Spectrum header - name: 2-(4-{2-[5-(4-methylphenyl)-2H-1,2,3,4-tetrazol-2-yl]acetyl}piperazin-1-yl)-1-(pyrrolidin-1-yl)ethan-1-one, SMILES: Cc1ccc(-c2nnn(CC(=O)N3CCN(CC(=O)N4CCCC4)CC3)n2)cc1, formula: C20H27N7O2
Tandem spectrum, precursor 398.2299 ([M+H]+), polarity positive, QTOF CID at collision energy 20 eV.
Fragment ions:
398.231|16(C20H28N7O2+) 370.225|26 342.229|2 271.156|2 253.167|6 235.156|8 224.140|3(C11H18N3O2+) 222.161|100(C12H20N3O+) 181.134|2(C10H17N2O+) 154.098|5(C7H12N3O+) 125.072|3(C6H9N2O+) 123.092|5(C7H11N2+)
Ion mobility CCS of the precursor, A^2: 202.1
